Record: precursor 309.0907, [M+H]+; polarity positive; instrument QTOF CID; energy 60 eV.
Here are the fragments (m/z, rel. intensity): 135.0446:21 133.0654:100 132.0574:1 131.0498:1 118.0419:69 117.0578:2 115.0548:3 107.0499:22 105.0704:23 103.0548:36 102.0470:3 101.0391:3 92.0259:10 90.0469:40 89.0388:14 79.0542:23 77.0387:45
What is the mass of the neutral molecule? 308.0831
Formula, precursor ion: C14H17N2O4S+
Label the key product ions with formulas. 107.0499 C7H7O+; 90.0469 C7H6+; 89.0388 C7H5+; 79.0542 C6H7+; 77.0387 C6H5+
Write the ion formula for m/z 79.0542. C6H7+
What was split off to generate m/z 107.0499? C7H10N2O3S
Diagnostic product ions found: 77.0387 = phenyl
Which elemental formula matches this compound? C14H16N2O4S
What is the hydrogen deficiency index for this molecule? 8
Which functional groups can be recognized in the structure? methoxy; sulfonamide; benzene ring
Tentative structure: COc1cccc(-c2cnc(CN3CCCS3(=O)=O)o2)c1
